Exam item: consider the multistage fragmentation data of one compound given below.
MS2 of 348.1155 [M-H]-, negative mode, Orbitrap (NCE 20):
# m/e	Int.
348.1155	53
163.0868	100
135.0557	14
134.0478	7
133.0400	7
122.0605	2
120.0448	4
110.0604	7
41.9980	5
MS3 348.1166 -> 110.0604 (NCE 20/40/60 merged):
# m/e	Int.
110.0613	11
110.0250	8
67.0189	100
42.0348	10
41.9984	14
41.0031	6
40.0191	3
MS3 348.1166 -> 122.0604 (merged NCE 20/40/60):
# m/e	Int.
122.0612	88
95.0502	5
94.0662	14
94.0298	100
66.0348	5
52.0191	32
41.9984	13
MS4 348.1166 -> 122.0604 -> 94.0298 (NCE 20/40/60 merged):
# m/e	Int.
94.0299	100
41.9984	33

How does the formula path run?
C17H16F2N3O3- -(C11H8F2N2O2)-> C6H8NO-
C17H16F2N3O3- -(C10H8F2N2O2)-> C7H8NO- -(C2H4)-> C5H4NO-
- Formula: C17H17F2N3O3
- What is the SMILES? CC(C(=O)Nc1cccc(OC(F)F)c1)n1nc2c(cc1=O)CCC2
